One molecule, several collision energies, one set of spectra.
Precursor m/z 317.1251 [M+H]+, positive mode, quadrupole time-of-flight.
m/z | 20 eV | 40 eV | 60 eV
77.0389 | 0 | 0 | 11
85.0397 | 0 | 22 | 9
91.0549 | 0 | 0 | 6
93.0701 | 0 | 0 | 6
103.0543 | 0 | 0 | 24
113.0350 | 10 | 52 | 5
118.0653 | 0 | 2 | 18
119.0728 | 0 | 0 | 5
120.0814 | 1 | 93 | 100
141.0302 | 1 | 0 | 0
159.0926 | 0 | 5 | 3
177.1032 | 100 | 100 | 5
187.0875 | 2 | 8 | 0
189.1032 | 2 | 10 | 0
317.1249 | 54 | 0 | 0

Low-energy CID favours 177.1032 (C10H13N2O+), whereas high-energy CID favours 120.0814 (C8H10N+).
Fragments: 189.1032 C11H13N2O+; 177.1032 C10H13N2O+; 120.0814 C8H10N+; 118.0653 C8H8N+; 113.0350 C4H5N2O2+; 103.0543 C8H7+; 85.0397 C3H5N2O+; 77.0389 C6H5+
Formula: C15H16N4O4
Name: 2-(2,4-dioxoimidazolidin-1-yl)-N-(2-methyl-1-oxo-1,2,3,4-tetrahydroisoquinolin-7-yl)acetamide
Smiles: C1(=O)NC(=O)CN1CC(=O)Nc1ccc2c(c1)C(=O)N(C)CC2
